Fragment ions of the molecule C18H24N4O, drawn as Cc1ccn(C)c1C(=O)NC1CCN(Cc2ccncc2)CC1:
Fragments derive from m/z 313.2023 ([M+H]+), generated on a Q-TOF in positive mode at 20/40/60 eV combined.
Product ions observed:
over 30%: 122.061 | 5 to 30%: 313.202,218.129,94.066 | up to 5%: 175.123,96.082,93.058,92.050,77.039,67.055
CCS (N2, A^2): 175.7
